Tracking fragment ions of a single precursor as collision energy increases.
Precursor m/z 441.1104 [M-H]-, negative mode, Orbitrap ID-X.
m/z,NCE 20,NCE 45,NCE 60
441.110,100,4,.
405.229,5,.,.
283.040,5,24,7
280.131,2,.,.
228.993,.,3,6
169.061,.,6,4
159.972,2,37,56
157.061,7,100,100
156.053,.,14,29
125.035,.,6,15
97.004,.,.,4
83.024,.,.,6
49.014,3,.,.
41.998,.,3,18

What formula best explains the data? C19H24Cl2N4O4
Annotation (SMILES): COCCN1C(=O)CN(C2CCN(CC(=O)Nc3ccc(Cl)c(Cl)c3)CC2)C1=O
